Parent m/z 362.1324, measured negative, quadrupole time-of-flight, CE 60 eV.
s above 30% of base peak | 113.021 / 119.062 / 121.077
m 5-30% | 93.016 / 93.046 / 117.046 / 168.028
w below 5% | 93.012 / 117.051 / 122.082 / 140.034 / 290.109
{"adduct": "[M-H]-", "formula": "C18H19F2N3O3", "fragments": "121.077 C7H9N2-; 119.062 C7H7N2-; 113.021 C6H3F2-", "rdbe": "10", "smiles": "O=C(O)CCN(Cc1ccc(F)c(F)c1)C(=O)c1n[nH]c2c1CCCC2"}
